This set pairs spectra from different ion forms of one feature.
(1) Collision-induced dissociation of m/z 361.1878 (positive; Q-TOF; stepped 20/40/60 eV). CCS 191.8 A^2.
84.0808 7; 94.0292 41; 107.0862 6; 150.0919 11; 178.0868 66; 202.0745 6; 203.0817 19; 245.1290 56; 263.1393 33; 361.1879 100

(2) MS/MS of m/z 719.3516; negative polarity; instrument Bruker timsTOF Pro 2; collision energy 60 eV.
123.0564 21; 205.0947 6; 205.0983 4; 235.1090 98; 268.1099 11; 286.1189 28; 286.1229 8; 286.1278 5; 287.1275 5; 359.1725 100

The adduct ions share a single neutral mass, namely 360.1805 from 361.1878 as [M+H]+, 360.1794 from 719.3516 as [2M-H]-.
{"formula": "C18H24N4O4", "fragments": "from the [M+H]+ precursor, 263.1393 C14H19N2O3+, 245.1290 C14H17N2O2+, 203.0817 C11H11N2O2+, 178.0868 C10H12NO2+, 94.0292 C5H4NO+", "smiles": "C1(c2nnc(CC)o2)CC(O)CN1C(=O)c1cc(O)nc(CC(C)C)c1", "name": "4-[(2R,4R)-2-(5-ethyl-1,3,4-oxadiazol-2-yl)-4-hydroxypyrrolidine-1-carbonyl]-6-(2-methylpropyl)pyridin-2-ol"}
